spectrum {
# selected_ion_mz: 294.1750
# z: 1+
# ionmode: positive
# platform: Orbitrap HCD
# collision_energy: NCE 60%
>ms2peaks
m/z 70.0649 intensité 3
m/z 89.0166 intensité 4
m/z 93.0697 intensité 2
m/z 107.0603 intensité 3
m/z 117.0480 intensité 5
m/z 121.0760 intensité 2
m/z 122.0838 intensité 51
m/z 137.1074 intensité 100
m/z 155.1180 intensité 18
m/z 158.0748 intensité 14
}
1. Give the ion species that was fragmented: [M+H]+
2. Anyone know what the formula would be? C14H23N5S
3. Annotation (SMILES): CCCc1nsc(N(C)Cc2cc(C(C)(C)C)n[nH]2)n1
